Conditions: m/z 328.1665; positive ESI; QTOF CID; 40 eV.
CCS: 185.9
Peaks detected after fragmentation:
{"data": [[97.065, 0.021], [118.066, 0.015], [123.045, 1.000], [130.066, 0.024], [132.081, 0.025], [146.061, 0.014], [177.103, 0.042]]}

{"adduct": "[M+H]+", "neutral_mass": "327.1583", "precursor_ion": "C18H22N3O3+", "fragments": "177.103 C10H13N2O+; 123.045 C7H7O2+", "formula": "C18H21N3O3", "rdbe": "10", "groups": "amide; lactam; pyridine; furan", "smiles": "Cc1cc(C)c(C(=O)NCC2CC(=O)N(C)C2c2cccnc2)o1"}
